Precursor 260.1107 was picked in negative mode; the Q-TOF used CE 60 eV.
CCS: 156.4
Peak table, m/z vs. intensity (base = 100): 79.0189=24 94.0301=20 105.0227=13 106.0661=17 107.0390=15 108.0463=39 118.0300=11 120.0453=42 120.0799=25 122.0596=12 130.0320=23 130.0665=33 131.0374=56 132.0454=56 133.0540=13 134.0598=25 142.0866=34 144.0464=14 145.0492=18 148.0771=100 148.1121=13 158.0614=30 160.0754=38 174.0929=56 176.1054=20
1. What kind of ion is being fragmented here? [M-H]-
2. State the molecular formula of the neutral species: C12H17F2NO3
3. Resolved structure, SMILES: CC1CCCN(C(=O)C2CC(F)(F)C2)C1C(=O)O
